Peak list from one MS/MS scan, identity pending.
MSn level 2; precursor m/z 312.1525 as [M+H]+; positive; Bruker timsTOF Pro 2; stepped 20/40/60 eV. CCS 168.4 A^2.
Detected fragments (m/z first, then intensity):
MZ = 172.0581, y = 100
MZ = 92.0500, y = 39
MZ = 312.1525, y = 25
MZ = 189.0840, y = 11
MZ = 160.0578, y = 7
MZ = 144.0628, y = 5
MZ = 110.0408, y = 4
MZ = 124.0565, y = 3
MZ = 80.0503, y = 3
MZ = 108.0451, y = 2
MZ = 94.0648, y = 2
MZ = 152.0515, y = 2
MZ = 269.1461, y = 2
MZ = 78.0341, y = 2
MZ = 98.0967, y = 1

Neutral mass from [M+H]+: 312.1525 - 1.0073 = 311.1452 Da.
26 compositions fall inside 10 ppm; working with C15H19F2N3O2 (+2.2 ppm; RDBE 7).
Breaking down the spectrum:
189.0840 C8H11F2N2O+, loss of C7H9NO
172.0581 C8H8F2NO+, loss of C7H12N2O
160.0578 C7H8F2NO+, loss of C8H12N2O
144.0628 C7H8F2N+, loss of C8H12N2O2
92.0500 C6H6N+, loss of C9H14F2N2O2
Observed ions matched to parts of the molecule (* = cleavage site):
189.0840 *NCc1cccnc1OCC(F)F
172.0581 *Cc1cccnc1OCC(F)F
160.0578 *c1cccnc1OCC(F)F
92.0500 *Cc1cccnc1*
Which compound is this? 1-{[2-(2,2-difluoroethoxy)pyridin-3-yl]methyl}-3-(4-methylpent-1-yn-3-yl)urea, C15H19F2N3O2, SMILES C#CC(NC(=O)NCc1cccnc1OCC(F)F)C(C)C.
